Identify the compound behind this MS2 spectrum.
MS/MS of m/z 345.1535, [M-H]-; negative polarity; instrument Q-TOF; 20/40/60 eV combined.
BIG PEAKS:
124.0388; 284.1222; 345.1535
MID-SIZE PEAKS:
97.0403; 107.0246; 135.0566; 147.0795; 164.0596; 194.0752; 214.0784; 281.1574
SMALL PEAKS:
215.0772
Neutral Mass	346.1617
Precursor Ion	C15H20F3N4O2-
Fragments	284.1222 C13H16F2N3O2-, 281.1574 C14H19F2N4-, 164.0596 C8H8N2O2-, 124.0388 C4H5F3N-, 107.0246 C5H3N2O-
Formula	C15H21F3N4O2
Rdbe	6
Name	N-(5-cyclopropyl-3-methyl-1,2-oxazol-4-yl)-4-(2,2,2-trifluoroethyl)-1,4-diazepane-1-carboxamide
Smiles	Cc1noc(C2CC2)c1NC(=O)N1CCCN(CC(F)(F)F)CC1
